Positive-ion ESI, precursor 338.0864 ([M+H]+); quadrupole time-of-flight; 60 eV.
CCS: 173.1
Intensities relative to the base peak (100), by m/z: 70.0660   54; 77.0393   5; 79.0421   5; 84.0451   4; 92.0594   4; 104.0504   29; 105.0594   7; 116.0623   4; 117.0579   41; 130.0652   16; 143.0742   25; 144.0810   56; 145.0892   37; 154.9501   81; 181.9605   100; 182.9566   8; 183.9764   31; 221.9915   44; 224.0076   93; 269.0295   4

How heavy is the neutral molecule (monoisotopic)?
337.0790
Best-matching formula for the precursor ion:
C15H21BrN3O+
Dominant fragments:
224.0076 C10H11BrN+; 181.9605 C7H5BrN+; 154.9501 C6H4Br+; 144.0810 C10H10N+; 70.0660 C4H8N+
Annotate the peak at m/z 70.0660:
C4H8N+
Going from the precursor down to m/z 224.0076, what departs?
C5H10N2O
Any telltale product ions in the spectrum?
70.0660 = pyrrolinium (proline/pyrrolidine immonium)
What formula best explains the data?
C15H20BrN3O
Rings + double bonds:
7
What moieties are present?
amide; secondary amine; aniline nitrogen; benzene ring; pyrrolidine; aryl bromide
Compound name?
N-[1-(2-bromophenyl)pyrrolidin-3-yl]pyrrolidine-2-carboxamide
Translate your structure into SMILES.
O=C(NC1CCN(c2ccccc2Br)C1)C1CCCN1
